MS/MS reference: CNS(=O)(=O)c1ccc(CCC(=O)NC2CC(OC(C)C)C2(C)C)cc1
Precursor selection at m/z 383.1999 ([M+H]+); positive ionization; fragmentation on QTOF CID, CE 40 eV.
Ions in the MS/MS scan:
**dominant (over 30%)** 81.0706, 98.0969
**intermediate (5 to 30%)** 79.0550, 116.1074, 133.0653, 134.0968, 167.0164, 198.0589
**minor (up to 5%)** 105.0699, 120.0813, 148.0765, 169.0323
Collision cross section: 189.2
